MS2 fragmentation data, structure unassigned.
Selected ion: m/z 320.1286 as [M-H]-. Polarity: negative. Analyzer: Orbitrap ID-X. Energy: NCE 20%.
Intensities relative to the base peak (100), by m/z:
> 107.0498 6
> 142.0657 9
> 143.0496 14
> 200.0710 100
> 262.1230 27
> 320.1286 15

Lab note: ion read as [M-H]-, so M = 320.1286 + 1.0073 = 321.1359 Da.
5 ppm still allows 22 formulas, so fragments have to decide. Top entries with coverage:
C15H20ClN5O +0.7 ppm, 100%
C14H20N5O2P +1.3 ppm, 100%
C20H19NO3 -1.9 ppm, 100%
Rather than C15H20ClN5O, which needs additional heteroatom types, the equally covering C20H19NO3 is selected (-1.9 ppm, RDBE 12).
Fragment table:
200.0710 C12H10NO2-, loss of C8H8O
143.0496 C10H7O-, loss of C10H11NO2
142.0657 C10H8N-, loss of C10H10O3
107.0498 C7H7O-, loss of C13H11NO2
Compound: N-[2-(3-hydroxyphenyl)ethyl]-2-(naphthalen-2-yloxy)acetamide. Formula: C20H19NO3. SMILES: O=C(COc1ccc2ccccc2c1)NCCc1cccc(O)c1.
